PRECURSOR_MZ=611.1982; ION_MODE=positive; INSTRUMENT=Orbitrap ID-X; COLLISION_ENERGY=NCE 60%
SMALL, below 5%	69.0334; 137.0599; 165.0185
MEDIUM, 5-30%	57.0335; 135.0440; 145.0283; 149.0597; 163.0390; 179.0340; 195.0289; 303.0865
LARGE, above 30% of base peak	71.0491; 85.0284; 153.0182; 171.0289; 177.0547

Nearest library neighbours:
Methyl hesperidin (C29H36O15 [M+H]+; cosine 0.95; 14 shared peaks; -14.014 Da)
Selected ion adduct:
[M+H]+
Based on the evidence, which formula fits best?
C28H34O15
Fragment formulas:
177.0547 C10H9O3+; 153.0182 C7H5O4+; 71.0491 C4H7O+
Compound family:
Flavonoids / Flavonoid glycosides
Can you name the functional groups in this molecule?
ketone, phenol, alcohol, methoxy, glycoside, benzene ring
Can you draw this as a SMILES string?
COc1ccc(C2CC(=O)c3c(O)cc(OC4OC(COC5OC(C)C(O)C(O)C5O)C(O)C(O)C4O)cc3O2)cc1O
Which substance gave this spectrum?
hesperidin
